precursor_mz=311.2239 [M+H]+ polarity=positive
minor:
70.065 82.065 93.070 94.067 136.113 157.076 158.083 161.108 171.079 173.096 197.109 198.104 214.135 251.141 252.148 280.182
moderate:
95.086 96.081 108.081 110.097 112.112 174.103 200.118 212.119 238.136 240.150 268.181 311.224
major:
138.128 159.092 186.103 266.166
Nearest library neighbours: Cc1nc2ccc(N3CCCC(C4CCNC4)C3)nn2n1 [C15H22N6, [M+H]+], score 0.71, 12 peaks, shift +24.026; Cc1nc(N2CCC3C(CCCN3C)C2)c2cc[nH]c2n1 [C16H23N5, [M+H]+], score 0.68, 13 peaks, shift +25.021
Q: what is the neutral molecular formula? C19H26N4
Compute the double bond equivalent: 9
Connectivity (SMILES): Cc1cc2ncnc(N3CCCC4CN(C)CCC43)c2cc1C
MS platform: Bruker timsTOF Pro 2
Collision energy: 40 eV
Collision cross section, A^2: 176.4
